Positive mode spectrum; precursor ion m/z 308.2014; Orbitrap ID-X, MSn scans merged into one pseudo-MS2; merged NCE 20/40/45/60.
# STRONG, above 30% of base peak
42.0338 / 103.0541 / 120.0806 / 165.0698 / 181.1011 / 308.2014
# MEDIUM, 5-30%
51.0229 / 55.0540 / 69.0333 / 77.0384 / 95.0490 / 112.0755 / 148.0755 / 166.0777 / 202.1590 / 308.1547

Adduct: [M+H]+
Formula: C21H25NO
Groups: amide; benzene ring
Smiles: CC(C(=O)NC1CCCCC1)(c1ccccc1)c1ccccc1
